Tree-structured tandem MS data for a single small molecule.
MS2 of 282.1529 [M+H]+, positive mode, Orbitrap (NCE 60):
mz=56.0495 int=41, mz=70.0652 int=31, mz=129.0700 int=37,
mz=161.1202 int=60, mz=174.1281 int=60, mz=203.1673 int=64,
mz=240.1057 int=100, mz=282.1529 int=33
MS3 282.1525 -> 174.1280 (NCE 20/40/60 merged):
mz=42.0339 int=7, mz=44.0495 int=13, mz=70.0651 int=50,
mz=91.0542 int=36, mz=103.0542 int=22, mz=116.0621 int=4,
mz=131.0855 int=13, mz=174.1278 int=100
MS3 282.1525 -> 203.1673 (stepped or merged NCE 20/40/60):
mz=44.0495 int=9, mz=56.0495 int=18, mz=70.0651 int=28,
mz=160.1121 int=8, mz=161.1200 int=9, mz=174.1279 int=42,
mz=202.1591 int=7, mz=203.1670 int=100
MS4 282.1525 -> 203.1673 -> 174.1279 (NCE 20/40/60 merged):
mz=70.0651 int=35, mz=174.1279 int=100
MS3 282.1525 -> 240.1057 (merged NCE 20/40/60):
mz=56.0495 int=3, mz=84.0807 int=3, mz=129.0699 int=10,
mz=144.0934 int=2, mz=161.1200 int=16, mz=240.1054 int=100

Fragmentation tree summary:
C15H24NO2S+ -(C3H8O2S)-> C12H16N+
C15H24NO2S+ -(CH3O2S)-> C14H21N+ -(C2H5)-> C12H16N+
C15H24NO2S+ -(C3H6)-> C12H18NO2S+
{"formula": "C15H23NO2S", "class": "Piperidines / Phenylpiperidines", "name": "Pridopidine", "smiles": "CCCN1CCC(c2cccc(S(C)(=O)=O)c2)CC1"}
